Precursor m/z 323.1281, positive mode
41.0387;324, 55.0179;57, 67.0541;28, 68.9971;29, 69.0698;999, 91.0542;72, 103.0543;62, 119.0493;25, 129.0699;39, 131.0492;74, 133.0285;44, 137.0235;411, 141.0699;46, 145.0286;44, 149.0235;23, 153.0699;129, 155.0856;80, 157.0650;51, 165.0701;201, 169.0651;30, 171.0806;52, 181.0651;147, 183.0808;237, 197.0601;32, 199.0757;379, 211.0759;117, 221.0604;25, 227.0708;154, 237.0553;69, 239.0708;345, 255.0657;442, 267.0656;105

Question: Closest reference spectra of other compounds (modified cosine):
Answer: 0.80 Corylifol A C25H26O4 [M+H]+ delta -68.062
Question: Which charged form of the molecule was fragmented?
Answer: [M+H]+
Question: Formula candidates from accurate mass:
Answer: C20H18O4 (+1.0 ppm), C11H12F2N10 (-1.9 ppm), C9H21ClF2N4O4 (-3.5 ppm), C15H19ClN4O2 (+3.6 ppm); 25 CHNOPSFCl formulas within 5 ppm
Question: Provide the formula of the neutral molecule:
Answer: C20H18O4
Question: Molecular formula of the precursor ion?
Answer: C20H19O4+
Question: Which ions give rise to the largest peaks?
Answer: 255.0657 C15H11O4+, 239.0708 C15H11O3+, 69.0698 C5H9+
Question: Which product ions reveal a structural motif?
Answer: 91.0542 = benzyl/tropylium; 69.0698 = prenyl cation
Question: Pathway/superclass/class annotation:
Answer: Shikimates and Phenylpropanoids / Isoflavonoids
Question: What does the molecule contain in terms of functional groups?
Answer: phenol; benzene ring; prenyl
Question: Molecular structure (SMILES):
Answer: c1cc(O)cc2occ(-c3ccc(O)c(CC=C(C)C)c3)c(=O)c12
Question: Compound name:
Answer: Neobavaisoflavone
Question: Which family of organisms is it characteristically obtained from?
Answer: Fabaceae
Question: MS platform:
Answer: Orbitrap ID-X
Question: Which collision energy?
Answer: 60% (normalized)
